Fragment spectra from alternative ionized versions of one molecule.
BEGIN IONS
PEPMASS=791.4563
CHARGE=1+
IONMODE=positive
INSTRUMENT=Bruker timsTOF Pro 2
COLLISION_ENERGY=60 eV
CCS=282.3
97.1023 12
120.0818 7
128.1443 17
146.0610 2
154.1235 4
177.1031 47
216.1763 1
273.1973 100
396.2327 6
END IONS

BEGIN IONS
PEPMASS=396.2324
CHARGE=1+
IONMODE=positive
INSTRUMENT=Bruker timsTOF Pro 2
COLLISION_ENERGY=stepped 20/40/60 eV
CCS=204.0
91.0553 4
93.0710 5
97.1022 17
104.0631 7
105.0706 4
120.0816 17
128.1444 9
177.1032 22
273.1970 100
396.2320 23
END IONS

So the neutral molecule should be 395.2245 from 791.4563 as [2M+H]+, 395.2251 from 396.2324 as [M+H]+.
Formula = C20H33N3O3S
Fragments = from the [M+H]+ precursor, 273.1970 C17H25N2O+, 177.1032 C10H13N2O+, 128.1444 C8H18N+, 120.0816 C8H10N+, 97.1022 C7H13+
Smiles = CC1CCC(N(C)C(=O)NCc2ccc(CS(=O)(=O)NC(C)C)cc2)CC1
